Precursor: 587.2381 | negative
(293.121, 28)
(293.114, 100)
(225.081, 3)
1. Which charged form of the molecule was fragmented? [2M-H]-
2. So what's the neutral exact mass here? 294.1229
3. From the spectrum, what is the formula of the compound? C15H14N6O
4. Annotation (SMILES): O=C(Nc1cccc(-c2nc(C3CC3)n[nH]2)c1)c1cn[nH]c1
5. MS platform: Bruker timsTOF Pro 2
6. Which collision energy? 20 eV
7. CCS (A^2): 238.9
